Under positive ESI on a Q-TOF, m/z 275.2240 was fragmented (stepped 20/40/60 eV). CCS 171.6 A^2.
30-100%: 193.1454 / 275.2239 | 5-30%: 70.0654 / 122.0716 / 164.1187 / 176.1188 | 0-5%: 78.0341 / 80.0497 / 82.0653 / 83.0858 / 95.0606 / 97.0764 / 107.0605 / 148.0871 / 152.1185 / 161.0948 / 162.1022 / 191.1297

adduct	[M+H]+
candidate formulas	C13H27FN4O (-0.6 ppm), C15H31ClN2 (-3.1 ppm), C16H26N4 (+3.6 ppm), C15H30O4 (+8.4 ppm), C13H30N4S (-8.7 ppm)
formula	C16H26N4
groups	secondary amine; pyrrolidine; pyrimidine
smiles	C1CCCC(NCc2cc(C)nc(N3CCCC3)n2)C1
